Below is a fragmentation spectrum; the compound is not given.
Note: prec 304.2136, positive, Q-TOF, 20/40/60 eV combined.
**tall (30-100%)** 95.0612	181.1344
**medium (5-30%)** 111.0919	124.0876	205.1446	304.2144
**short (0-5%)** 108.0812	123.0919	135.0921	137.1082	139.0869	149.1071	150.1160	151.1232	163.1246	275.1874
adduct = [M+H]+
neutral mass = 303.2059
precursor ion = C16H26N5O+
formula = C16H25N5O
groups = secondary amine, pyrazole
name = [(1-methyl-1H-pyrazol-4-yl)methyl]({[2-(1,3,5-trimethyl-1H-pyrazol-4-yl)oxolan-3-yl]methyl})amine
smiles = Cc1nn(C)c(C)c1C1OCCC1CNCc1cnn(C)c1
